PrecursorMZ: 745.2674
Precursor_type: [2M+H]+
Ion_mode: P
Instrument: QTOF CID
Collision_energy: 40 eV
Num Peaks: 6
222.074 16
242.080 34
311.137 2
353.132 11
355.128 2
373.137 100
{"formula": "C17H19F3N2O4", "fragments": "373.137 C17H20F3N2O4+", "smiles": "CC(C)(C(=O)O)C(=O)NC1CC(=O)N(Cc2ccccc2C(F)(F)F)C1"}
